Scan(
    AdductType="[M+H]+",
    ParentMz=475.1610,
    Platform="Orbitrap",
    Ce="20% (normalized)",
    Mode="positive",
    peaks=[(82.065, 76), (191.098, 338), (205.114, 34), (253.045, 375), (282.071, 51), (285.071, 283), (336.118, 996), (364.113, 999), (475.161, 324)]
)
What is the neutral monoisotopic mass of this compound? 474.1537
Candidate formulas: C23H24F2N4O3S (0.0 ppm), C22H26ClF3N2O4 (+0.9 ppm), C16H28ClFN4O9 (+1.8 ppm), C15H23ClF4N8O3 (+4.1 ppm), C29H25F2O2P (-4.8 ppm); 165 CHNOPSFCl formulas within 5 ppm
Formula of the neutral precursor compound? C23H24F2N4O3S
Compound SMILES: Cc1nn(-c2ccc(F)cc2)c(C)c1S(=O)(=O)N1CCC(C(=O)Nc2ccccc2F)CC1
